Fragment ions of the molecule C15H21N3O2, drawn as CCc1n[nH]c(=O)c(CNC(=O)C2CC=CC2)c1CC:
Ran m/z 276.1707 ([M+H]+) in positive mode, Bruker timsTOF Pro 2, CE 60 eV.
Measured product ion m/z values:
65.039 = 45 [C5H5+], 67.055 = 100 [C5H7+], 82.066 = 24 [C5H8N+], 92.050 = 24 [C6H6N+], 109.077 = 72 [C6H9N2+], 137.108 = 72 [C8H13N2+], 149.072 = 38 [C8H9N2O+], 165.103 = 28 [C9H13N2O+]
Ion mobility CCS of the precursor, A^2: 165.6
